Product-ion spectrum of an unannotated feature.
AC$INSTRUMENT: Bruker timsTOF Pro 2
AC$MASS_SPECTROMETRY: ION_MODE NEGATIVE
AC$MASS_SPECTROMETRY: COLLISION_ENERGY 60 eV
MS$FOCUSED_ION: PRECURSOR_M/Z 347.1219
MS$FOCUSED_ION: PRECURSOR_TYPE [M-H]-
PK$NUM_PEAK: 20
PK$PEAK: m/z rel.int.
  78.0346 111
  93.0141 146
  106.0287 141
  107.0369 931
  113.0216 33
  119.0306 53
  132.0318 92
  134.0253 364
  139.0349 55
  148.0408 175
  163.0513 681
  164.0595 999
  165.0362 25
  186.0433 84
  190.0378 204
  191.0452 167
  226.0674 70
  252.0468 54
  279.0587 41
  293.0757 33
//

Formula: C18H18F2N2O3
Name: 2-[3-(2,5-difluorophenyl)propanamido]-5-methoxy-N-methylbenzamide
Smiles: CNC(=O)c1cc(OC)ccc1NC(=O)CCc1cc(F)ccc1F
